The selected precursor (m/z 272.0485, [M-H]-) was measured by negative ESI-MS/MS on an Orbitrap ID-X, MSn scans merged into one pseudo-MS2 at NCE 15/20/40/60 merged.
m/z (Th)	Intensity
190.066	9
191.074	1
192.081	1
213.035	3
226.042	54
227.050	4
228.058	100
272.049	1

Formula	C15H12ClNO2
Name	carprofen
Smiles	CC(C(=O)O)c1ccc2c(c1)[nH]c1ccc(Cl)cc12
